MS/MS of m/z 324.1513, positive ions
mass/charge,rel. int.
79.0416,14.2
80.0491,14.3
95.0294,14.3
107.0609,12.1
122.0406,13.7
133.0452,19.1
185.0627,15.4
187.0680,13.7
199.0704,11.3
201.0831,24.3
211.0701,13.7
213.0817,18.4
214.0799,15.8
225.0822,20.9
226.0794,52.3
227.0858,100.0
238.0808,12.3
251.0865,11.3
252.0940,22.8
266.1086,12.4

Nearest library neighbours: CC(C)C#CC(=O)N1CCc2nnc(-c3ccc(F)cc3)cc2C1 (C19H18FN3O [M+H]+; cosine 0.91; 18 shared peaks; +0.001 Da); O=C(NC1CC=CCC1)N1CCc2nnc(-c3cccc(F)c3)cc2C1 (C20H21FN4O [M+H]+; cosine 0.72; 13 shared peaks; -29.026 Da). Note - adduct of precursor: [M+H]+. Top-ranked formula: C19H18FN3O. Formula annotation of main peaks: 252.0940 C15H11FN3+, 226.0794 C13H9FN3+, 214.0799 C12H9FN3+, 213.0817 C13H10FN2+, 201.0831 C12H10FN2+, 185.0627 C12H8FN+, 95.0294 C6H4F+, 80.0491 C5H6N+. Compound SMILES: CC(C)C#CC(=O)N1CCc2nnc(-c3cccc(F)c3)cc2C1. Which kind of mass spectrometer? Bruker timsTOF Pro 2. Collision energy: 60 eV. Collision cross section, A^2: 187.8.
